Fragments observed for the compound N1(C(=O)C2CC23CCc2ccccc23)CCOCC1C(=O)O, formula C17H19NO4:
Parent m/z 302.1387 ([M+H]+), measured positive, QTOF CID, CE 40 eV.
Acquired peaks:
|m/e|Abund|
|:-:|:-:|
|128.063|1000|
|153.070|874|
|143.086|871|
|171.081|512|
|129.070|447|
|115.055|208|
|127.055|187|
|152.063|133|
|141.071|63|
|86.061|55|
|132.067|24|
Collision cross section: 242.4
